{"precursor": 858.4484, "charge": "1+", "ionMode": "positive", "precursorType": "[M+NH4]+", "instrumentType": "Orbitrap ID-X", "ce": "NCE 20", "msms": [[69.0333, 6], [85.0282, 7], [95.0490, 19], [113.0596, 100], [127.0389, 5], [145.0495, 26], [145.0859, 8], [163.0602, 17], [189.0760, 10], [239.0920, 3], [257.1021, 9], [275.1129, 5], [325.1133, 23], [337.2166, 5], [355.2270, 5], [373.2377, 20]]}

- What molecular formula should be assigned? C42H64O17
- Can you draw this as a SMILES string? CC12CCC3C(CC=C4CC(OC5CC(OC)C(OC6OC(COC7OC(CO)C(O)C(O)C7O)C(O)C(O)C6O)C(C)O5)CCC43C)C1(O)CCC2C1=CC(=O)OC1
